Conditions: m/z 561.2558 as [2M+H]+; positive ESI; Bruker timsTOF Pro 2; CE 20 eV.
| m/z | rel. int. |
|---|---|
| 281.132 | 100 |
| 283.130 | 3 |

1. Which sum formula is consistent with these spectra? C14H20N2O2S
2. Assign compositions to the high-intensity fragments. 281.132 C14H21N2O2S+
